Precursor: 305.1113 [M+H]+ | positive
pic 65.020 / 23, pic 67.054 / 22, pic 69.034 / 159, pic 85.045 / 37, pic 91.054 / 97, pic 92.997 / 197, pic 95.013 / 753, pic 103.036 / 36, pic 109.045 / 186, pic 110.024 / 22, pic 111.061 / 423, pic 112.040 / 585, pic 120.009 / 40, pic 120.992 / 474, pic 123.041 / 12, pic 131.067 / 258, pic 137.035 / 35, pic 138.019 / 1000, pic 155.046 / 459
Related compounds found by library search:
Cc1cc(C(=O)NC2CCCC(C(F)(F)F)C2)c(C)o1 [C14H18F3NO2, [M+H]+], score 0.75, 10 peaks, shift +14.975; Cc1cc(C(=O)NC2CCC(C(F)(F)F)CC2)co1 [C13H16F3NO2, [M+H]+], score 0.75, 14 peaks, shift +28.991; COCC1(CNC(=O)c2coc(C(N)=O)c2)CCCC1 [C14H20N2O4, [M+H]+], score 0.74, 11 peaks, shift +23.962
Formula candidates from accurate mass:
C16H17FN2OS (-1.8 ppm), C13H15F3N2O3 (+1.8 ppm), C9H14F2N8S (+3.3 ppm); 48 CHNOPSFCl formulas within 10 ppm
Suggest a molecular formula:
C13H15F3N2O3
Fragment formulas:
138.019 C6H4NO3+; 112.040 C5H6NO2+; 95.013 C5H3O2+
If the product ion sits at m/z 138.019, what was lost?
C7H12F3N
Degree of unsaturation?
6
Elucidated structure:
NC(=O)c1cc(C(=O)NC2CCCC(C(F)(F)F)C2)co1
Which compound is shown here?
N4-[3-(trifluoromethyl)cyclohexyl]furan-2,4-dicarboxamide
MS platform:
Bruker timsTOF Pro 2
Energy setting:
40 eV
Collision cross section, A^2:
170.3
